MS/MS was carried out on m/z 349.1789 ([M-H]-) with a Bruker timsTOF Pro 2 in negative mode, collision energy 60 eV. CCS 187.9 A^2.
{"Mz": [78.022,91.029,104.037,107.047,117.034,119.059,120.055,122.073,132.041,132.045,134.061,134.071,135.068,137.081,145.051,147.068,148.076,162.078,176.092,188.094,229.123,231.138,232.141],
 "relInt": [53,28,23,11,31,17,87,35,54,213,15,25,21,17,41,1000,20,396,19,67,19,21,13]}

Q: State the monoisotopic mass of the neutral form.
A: 350.1855
Q: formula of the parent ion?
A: C19H21N6O-
Q: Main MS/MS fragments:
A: 162.078 C7H8N5-, 147.068 C7H7N4-, 132.045 C8H6NO-
Q: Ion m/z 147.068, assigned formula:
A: C7H7N4-
Q: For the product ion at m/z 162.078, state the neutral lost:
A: C12H13NO
Q: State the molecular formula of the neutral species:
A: C19H22N6O
Q: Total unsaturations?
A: 12
Q: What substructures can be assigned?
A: amide, aniline nitrogen, benzene ring, pyrrolidine
Q: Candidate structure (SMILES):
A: CCc1nnc2ccc(NC3CCN(C(=O)Cc4ccccc4)C3)nn12
